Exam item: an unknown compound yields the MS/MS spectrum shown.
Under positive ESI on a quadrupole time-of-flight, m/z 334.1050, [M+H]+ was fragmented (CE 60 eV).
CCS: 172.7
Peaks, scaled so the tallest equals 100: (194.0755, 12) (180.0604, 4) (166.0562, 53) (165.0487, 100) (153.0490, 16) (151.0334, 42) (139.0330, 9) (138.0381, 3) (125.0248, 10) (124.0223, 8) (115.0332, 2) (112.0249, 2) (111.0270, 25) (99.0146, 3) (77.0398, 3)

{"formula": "C16H19N3OS2", "smiles": "Cc1cn2c(CN(C)C(=O)C(C)c3cccs3)c(C)nc2s1", "name": "N-({2,6-dimethylimidazo[2,1-b][1,3]thiazol-5-yl}methyl)-N-methyl-2-(thiophen-2-yl)propanamide"}
